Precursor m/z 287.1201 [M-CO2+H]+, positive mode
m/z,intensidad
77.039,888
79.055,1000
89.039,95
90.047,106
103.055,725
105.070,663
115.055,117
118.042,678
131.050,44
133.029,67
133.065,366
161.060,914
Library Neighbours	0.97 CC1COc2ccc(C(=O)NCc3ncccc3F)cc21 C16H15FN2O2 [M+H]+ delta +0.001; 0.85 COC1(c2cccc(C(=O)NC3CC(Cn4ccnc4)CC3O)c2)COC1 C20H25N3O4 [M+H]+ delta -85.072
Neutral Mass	330.1038
Formula	C17H18N2O3S
Fragments	131.050 C9H7O+; 90.047 C7H6+; 89.039 C7H5+; 79.055 C6H7+; 77.039 C6H5+
Smiles	Cc1cccc2oc(CCNS(=O)(=O)Cc3ccccc3)nc12
Instrument	Bruker timsTOF Pro 2
Collision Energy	60 eV
Ccs	168.3
